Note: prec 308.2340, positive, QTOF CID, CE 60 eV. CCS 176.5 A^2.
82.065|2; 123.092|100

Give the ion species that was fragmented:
[M+H]+
Formula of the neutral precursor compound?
C17H29N3O2
Assign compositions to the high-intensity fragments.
123.092 C7H11N2+
Total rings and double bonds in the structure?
5
Any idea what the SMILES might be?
CCOC(=O)C1(C(C)C)CCN(Cc2c(C)nn(C)c2C)C1
Which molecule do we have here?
ethyl 3-(propan-2-yl)-1-[(1,3,5-trimethyl-1H-pyrazol-4-yl)methyl]pyrrolidine-3-carboxylate
